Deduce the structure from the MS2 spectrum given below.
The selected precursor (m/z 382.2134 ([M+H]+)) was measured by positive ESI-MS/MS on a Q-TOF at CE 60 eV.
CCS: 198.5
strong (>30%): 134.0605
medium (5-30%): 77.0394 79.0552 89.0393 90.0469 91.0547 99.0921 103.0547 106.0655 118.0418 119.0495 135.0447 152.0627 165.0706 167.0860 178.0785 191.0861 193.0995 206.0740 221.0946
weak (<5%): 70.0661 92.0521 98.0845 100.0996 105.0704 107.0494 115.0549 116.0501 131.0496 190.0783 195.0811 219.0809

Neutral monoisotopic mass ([M+H]+): 382.2134 - 1.0073 = 381.2061 Da
10 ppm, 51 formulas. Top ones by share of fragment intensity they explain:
C19H28FN3O4 -0.7 ppm, 87%
C20H32NO4P -2.0 ppm, 84%
C22H27N3O3 +2.3 ppm, 93%
C16H28N7O2P +5.0 ppm, 88%
C15H24FN9O2 +6.4 ppm, 87%
Top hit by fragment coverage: C22H27N3O3 [+2.3 ppm, RDBE 11]
Assign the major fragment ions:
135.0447 C8H7O2+, loss of C14H21N3O
134.0605 C8H8NO+, loss of C14H20N2O2
119.0495 C8H7O+, loss of C14H21N3O2
106.0655 C7H8N+, loss of C15H20N2O3
103.0547 C8H7+, loss of C14H21N3O3
99.0921 C5H11N2+, loss of C17H17NO3
91.0547 C7H7+, loss of C15H21N3O3; benzyl/tropylium
90.0469 C7H6+, loss of C15H22N3O3
79.0552 C6H7+, loss of C16H21N3O3
Substructures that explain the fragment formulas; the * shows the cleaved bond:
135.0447 *C(*)(C(=O)O)c1ccccc1
134.0605 *Cc1cccc(C(=O)N*)c1
119.0495 *Cc1cccc(C(*)=O)c1
103.0547 *C(*)(C)c1ccccc1
What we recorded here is 2-({3-[(4-methylpiperazin-1-yl)methyl]phenyl}formamido)-2-phenylpropanoic acid, with formula C22H27N3O3 and SMILES CN1CCN(Cc2cccc(C(=O)NC(C)(C(=O)O)c3ccccc3)c2)CC1.
